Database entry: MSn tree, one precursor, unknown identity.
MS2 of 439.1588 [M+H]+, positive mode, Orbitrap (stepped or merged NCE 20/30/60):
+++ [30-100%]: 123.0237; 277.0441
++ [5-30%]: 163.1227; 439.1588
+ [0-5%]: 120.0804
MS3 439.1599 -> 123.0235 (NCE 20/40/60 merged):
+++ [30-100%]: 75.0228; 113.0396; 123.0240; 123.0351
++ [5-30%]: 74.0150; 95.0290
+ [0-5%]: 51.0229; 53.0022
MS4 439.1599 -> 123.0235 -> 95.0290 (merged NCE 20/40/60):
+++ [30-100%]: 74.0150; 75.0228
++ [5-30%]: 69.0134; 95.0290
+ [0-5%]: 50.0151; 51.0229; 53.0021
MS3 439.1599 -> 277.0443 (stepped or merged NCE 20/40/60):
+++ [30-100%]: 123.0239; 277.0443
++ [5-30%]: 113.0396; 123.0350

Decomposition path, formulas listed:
C23H24FN4O2S+ -(C16H20N4OS)-> C7H4FO+ -(CO)-> C6H4F+
C23H24FN4O2S+ -(C10H14N2)-> C13H10FN2O2S+
formula: C23H23FN4O2S
smiles: O=C(Nc1nc(CCC(=O)N2CCN(c3ccccc3)CC2)cs1)c1ccc(F)cc1
